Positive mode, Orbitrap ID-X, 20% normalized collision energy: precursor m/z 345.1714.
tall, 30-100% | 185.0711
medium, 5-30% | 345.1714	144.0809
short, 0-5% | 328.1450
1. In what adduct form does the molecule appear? [M+H]+
2. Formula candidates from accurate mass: C21H20N4O (+1.2 ppm), C13H21F5N4O (+1.7 ppm), C11H18F2N10O (+2.4 ppm); 30 CHNOPSFCl formulas within 5 ppm
3. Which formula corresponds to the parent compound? C21H20N4O
4. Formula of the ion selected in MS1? C21H21N4O+
5. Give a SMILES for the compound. Cc1cnn(-c2ccccc2)c1C(=O)NCCc1c[nH]c2ccccc12
